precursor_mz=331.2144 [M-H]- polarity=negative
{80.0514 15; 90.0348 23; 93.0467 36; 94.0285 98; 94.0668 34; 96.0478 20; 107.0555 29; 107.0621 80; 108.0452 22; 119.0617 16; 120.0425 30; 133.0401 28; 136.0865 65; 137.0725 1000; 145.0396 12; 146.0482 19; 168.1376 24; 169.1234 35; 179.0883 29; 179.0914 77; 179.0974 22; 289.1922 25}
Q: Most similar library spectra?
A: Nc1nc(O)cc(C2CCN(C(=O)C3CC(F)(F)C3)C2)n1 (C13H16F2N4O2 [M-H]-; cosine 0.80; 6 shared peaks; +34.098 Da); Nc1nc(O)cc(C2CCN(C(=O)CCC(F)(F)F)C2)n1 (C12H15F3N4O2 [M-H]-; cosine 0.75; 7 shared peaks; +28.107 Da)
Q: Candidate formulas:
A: C11H28N10S (-0.7 ppm), C18H28N4O2 (+1.4 ppm), C16H27F3N4 (+8.7 ppm), C15H32N4O2S (-8.8 ppm), C18H33FO2S (+9.5 ppm); 15 CHNOPSFCl formulas within 10 ppm
Q: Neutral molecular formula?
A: C18H28N4O2
Q: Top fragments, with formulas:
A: 137.0725 C7H9N2O-, 136.0865 C7H10N3-, 107.0621 C6H7N2-, 94.0668 C6H8N-, 94.0285 C5H4NO-, 93.0467 C5H5N2-
Q: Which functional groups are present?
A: amide; pyrrolidine; pyrimidine
Q: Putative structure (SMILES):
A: C1C(C)CC(C)(C)CC1C(=O)N1CCC(c2cc(O)nc(N)n2)C1
Q: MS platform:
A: Bruker timsTOF Pro 2
Q: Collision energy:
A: 60 eV
Q: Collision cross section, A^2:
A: 194.0
